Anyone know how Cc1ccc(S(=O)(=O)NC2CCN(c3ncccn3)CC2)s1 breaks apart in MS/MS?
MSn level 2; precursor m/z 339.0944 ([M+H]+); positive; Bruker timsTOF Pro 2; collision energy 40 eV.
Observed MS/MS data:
# Intense, >30%
108.056 [C5H6N3+],134.072 [C7H8N3+],162.103 [C9H12N3+]
# Faint, <5%
79.030 [C4H3N2+],96.056 [C4H6N3+],106.041 [C5H4N3+],120.056 [C6H6N3+],147.079,152.144,160.088 [C9H10N3+],172.971 [C6H5O2S2+]
CCS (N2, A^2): 170.3
